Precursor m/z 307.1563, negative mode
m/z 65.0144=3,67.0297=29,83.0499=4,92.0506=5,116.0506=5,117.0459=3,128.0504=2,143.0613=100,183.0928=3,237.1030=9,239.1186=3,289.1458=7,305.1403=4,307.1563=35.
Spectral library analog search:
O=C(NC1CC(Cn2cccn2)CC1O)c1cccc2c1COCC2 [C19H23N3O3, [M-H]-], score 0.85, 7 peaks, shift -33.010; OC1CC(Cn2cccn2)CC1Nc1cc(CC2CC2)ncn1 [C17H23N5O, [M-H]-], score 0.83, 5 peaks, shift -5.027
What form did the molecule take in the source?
[M-H]-
What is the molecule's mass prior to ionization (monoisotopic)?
308.1637
Molecular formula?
C18H20N4O
Major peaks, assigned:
289.1458 C18H17N4-, 143.0613 C9H7N2-, 116.0506 C8H6N-, 92.0506 C6H6N-, 67.0297 C3H3N2-
Give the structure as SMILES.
C1(Nc2ccnc3ccccc23)CC(Cn2cccn2)CC1O
MS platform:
Orbitrap ID-X, MSn scans merged into one pseudo-MS2
Energy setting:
stepped or merged NCE 20/30/40/60
